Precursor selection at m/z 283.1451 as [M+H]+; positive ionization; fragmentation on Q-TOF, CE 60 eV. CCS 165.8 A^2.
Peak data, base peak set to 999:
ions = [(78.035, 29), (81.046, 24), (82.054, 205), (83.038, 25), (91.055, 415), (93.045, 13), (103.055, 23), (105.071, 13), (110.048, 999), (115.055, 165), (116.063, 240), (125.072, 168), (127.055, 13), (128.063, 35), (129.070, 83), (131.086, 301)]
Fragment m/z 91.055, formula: C7H7+
Determine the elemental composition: C17H18N2O2
What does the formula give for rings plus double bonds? 10
Suggested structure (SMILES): COc1cccnc1NC(=O)Cc1ccc2c(c1)CCC2
